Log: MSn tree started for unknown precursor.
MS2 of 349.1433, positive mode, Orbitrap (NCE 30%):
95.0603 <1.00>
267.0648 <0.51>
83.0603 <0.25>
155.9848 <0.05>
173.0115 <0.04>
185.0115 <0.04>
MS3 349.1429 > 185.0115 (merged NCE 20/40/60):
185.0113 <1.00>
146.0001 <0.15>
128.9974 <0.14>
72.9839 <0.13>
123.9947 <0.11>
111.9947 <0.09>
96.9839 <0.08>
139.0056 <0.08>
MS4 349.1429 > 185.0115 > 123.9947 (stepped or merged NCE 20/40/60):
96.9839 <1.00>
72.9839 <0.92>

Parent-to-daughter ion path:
C17H22ClN4O2+ -(C10H16N2)-> C7H6ClN2O2+ -(CH3NO2)-> C6H3ClN+
- What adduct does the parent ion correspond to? [M+H]+
- Give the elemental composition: C17H21ClN4O2
- Structure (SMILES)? N(Cc1cn[nH]c1C)C(=O)c1cnc(OC2CCCCC2)c(Cl)c1
- What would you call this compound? 5-chloro-6-(cyclohexyloxy)-N-[(3-methyl-1H-pyrazol-4-yl)methyl]pyridine-3-carboxamide
